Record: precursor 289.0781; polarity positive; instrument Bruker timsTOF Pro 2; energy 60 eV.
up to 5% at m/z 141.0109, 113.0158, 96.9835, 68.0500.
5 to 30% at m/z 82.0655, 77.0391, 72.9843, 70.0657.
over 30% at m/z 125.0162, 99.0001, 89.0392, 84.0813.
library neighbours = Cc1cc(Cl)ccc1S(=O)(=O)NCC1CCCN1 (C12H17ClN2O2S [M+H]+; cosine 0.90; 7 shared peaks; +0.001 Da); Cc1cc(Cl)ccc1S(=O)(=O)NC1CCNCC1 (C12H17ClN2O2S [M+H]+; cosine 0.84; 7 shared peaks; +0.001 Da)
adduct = [M+H]+
formula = C12H17ClN2O2S
smiles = Cc1ccc(S(=O)(=O)NCC2CCCN2)c(Cl)c1
name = 2-chloro-4-methyl-N-[(pyrrolidin-2-yl)methyl]benzene-1-sulfonamide
